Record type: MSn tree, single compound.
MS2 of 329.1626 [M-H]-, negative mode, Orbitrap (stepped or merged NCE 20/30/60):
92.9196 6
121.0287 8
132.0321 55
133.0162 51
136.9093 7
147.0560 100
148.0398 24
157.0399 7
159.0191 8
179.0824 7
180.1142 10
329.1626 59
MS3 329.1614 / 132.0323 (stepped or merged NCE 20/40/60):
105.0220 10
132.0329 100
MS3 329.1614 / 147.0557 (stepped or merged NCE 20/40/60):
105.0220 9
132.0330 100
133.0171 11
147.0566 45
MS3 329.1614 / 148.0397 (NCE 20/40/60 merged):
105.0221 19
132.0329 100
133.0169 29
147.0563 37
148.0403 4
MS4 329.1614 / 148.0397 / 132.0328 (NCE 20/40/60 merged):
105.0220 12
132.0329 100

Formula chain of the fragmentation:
C17H21N4O3-, minus C10H17N2O2 gives C7H4N2O-
C17H21N4O3-, minus C9H14N2O2 gives C8H7N2O-
C17H21N4O3-, minus C9H15N3O gives C8H6NO2-
Formula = C17H22N4O3
Smiles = COc1cccc(C=NNC(=O)CCc2c(C)n[nH]c2C)c1OC
